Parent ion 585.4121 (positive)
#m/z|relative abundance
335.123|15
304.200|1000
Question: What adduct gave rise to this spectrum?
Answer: [2M+Na]+
Question: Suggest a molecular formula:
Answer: C15H27N3O2
Question: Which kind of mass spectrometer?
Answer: Bruker timsTOF Pro 2
Question: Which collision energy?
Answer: 40 eV
Question: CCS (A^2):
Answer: 254.7
